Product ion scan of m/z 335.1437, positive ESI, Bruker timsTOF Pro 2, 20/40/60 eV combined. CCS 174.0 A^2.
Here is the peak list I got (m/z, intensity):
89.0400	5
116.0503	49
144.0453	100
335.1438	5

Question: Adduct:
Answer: [M+H]+
Question: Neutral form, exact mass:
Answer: 334.1351
Question: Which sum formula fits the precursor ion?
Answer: C17H23N2O3S+
Question: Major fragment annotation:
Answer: 144.0453 C9H6NO+, 116.0503 C8H6N+
Question: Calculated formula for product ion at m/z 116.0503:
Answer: C8H6N+
Question: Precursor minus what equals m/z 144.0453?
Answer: C8H17NO2S
Question: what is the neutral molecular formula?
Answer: C17H22N2O3S
Question: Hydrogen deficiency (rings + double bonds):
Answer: 8
Question: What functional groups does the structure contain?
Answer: amide; benzene ring; indole
Question: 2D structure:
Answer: CN(C(=O)c1cccc2cc[nH]c12)C1CCCCC1S(C)(=O)=O
